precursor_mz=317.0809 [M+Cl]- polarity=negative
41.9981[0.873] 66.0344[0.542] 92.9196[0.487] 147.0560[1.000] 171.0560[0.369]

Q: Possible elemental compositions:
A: C15H14N4O2 (-0.6 ppm), C12H15FN4O3 (-4.7 ppm), C8H11FN10O (+4.8 ppm); 16 CHNOPSFCl formulas within 5 ppm
Q: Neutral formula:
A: C15H14N4O2
Q: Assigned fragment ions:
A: 147.0560 C8H7N2O-, 66.0344 C4H4N-, 41.9981 CNO-
Q: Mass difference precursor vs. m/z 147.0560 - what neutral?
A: C7H7ClN2O
Q: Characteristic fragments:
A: 41.9981 = cyanate
Q: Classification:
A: Indoles and derivatives / Indolines
Q: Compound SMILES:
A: c12ccc(NC(N)=O)cc1C(=C(C)c1ccc[nH]1)C(=O)N2
Q: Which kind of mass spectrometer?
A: Orbitrap ID-X
Q: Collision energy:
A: 60% (normalized)
